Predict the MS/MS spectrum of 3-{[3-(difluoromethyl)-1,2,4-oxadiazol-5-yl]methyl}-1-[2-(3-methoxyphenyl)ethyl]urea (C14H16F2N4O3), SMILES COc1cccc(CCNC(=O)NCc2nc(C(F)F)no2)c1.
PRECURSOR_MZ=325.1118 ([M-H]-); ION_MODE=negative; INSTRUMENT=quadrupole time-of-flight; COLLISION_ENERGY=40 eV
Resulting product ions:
>30%: 71.0250 [C2H3N2O-] / 93.0283 [C2H3F2N2-] / 128.0256
5-30%: 106.0411 / 128.0292 / 148.0334 [C4H4F2N3O-] / 154.0066
<5%: 97.0284 / 106.0478 / 121.0661 [C8H9O-] / 176.0701 [C10H10NO2-]
Ion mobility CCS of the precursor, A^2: 169.4
